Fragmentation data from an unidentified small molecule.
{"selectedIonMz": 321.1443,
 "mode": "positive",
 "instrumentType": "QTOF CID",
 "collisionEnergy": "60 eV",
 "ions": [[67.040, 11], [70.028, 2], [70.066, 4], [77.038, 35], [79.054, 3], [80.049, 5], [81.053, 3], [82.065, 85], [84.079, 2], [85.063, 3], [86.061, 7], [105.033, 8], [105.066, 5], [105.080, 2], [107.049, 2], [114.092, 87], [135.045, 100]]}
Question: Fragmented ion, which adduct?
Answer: [M+H]+
Question: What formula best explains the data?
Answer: C16H20N2O5
Question: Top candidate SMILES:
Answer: COCC1(C(N)=O)CCCN1C(=O)Cc1ccc2c(c1)OCO2
Question: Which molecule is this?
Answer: 1-[2-(1,3-dioxaindan-5-yl)acetyl]-2-(methoxymethyl)pyrrolidine-2-carboxamide
